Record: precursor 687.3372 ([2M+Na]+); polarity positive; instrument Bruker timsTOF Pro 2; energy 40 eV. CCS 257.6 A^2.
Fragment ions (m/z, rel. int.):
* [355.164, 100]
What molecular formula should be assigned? C18H24N2O4
Note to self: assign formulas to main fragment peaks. 355.164 C18H24N2NaO4+
